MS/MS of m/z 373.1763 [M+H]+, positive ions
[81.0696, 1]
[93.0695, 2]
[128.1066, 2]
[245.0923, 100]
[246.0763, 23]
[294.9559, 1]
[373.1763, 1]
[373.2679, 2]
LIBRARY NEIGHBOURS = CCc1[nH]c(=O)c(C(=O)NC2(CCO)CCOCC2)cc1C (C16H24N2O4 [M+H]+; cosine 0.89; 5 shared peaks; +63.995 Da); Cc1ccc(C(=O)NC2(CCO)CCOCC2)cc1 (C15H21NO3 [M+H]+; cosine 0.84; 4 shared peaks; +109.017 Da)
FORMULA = C20H24N2O5
PRECURSOR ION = C20H25N2O5+
FRAGMENTS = 246.0763 C13H12NO4+, 245.0923 C13H13N2O3+
SMILES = c1ccc(OC)cc1Oc1ccc(C(=O)NC2(CCO)CCOCC2)nc1
INSTRUMENT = Orbitrap ID-X
COLLISION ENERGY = NCE 20
